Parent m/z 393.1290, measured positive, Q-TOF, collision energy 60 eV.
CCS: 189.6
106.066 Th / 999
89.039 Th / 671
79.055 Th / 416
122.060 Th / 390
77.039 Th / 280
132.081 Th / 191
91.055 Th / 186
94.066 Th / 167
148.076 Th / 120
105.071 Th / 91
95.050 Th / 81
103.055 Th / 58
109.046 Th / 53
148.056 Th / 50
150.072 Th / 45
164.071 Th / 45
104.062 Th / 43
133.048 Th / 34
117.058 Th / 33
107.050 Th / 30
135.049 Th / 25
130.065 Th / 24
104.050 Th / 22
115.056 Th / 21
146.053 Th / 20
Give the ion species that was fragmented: [M+H]+. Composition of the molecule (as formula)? C19H21FN2O4S. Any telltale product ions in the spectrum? 109.046 = fluorobenzyl. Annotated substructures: amide; sulfonamide; benzene ring; morpholine; aryl fluoride. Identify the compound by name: N-[(4-{[3-(3-fluorophenyl)morpholin-4-yl]sulfonyl}phenyl)methyl]acetamide. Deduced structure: CC(=O)NCc1ccc(S(=O)(=O)N2CCOCC2c2cccc(F)c2)cc1.
